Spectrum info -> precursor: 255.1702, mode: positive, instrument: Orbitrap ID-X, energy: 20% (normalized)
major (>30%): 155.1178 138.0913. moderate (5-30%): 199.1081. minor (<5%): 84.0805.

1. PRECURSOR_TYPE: [M+H]+
2. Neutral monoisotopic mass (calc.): 254.1630
3. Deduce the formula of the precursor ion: C13H23N2O3+
4. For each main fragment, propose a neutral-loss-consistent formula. 199.1081 C9H15N2O3+, 155.1178 C8H15N2O+, 138.0913 C8H12NO+
5. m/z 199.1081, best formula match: C9H15N2O3+
6. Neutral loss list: C4H8 (butene) to 199.1081, C5H8O2 (a Boc group, as isobutene + CO2) to 155.1178
7. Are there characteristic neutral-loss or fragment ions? 84.0805 = tetrahydropyridinium (piperidine type)
8. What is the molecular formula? C13H22N2O3
9. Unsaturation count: 4
10. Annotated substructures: amide, carbamate, piperidine
11. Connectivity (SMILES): C=CC(=O)N1CCCC(NC(=O)OC(C)(C)C)C1
